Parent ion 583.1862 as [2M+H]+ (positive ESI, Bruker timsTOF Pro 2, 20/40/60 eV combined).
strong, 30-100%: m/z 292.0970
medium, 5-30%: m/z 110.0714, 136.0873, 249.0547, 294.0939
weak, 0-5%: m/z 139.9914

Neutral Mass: 291.0887
Precursor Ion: C26H29Cl2N10O2+
Fragments: 139.9914 C6H3ClNO+; 136.0873 C7H10N3+; 110.0714 C5H8N3+
Formula: C13H14ClN5O
Rdbe: 9
Smiles: CC(NC(=O)c1ccncc1Cl)c1nnc2n1CCC2
Name: 3-chloro-N-(1-{5H,6H,7H-pyrrolo[2,1-c][1,2,4]triazol-3-yl}ethyl)pyridine-4-carboxamide
